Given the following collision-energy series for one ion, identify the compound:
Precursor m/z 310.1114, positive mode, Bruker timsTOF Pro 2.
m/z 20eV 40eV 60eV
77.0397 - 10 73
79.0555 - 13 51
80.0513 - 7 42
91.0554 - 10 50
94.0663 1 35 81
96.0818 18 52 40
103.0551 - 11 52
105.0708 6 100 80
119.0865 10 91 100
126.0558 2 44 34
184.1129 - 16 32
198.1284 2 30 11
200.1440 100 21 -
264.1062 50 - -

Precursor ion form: [M+H]+. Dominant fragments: 264.1062 C14H18NO2S+, 126.0558 C6H8NO2+, 105.0708 C8H9+, 103.0551 C8H7+, 96.0818 C6H10N+, 94.0663 C6H8N+, 91.0554 C7H7+, 79.0555 C6H7+. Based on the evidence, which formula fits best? C15H19NO4S. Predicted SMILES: Cc1ccc(S(=O)(=O)N2CCCC3CC32C(=O)O)c(C)c1.
